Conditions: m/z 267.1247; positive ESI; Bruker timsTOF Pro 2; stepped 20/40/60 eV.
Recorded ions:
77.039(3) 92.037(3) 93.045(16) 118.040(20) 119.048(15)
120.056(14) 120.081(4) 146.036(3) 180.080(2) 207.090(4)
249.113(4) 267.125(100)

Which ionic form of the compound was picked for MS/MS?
[M+H]+
Molecular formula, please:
C15H14N4O
Structure, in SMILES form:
c1cc(C)cc(C)c1NC(=O)c1ccc2nncn2c1
